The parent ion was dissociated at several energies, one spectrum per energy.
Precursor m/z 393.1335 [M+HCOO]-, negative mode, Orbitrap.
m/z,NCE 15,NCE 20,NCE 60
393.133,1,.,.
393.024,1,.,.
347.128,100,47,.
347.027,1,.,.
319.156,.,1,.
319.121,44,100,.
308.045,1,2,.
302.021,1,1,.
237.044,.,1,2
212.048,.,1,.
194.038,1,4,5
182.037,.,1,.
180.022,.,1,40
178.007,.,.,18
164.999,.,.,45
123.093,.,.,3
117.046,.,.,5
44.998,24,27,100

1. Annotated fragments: 347.128 C17H20ClN4O2-
2. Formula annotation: C17H21ClN4O2
3. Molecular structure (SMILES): COc1cc(-c2cn(CC(=O)NC3CCCCC3)nn2)ccc1Cl
